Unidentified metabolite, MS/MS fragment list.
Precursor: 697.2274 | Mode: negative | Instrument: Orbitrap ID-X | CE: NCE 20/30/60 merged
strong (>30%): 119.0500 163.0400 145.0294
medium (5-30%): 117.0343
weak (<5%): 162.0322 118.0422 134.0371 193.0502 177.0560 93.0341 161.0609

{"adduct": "[M-H]-", "neutral_mass": "698.2363", "formula": "C39H38O12", "smiles": "COc1cc(C(O)C(COC(=O)C=Cc2ccc(O)cc2)Oc2c(OC)cc(C=CCOC(=O)C=Cc3ccc(O)cc3)cc2OC)ccc1O", "name": "Dadahol A"}
